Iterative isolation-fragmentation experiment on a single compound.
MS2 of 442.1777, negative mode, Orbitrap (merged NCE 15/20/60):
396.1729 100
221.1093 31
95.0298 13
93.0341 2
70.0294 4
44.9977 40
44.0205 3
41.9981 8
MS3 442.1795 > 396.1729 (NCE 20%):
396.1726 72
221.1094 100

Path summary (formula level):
C23H25FN3O5- -(CH2O2)-> C22H23FN3O3-
adduct	[M+HCOO]-
formula	C22H24FN3O3
smiles	O=C(NC1CCN(C(=O)C2NCCOc3ccccc32)CC1)c1ccc(F)cc1
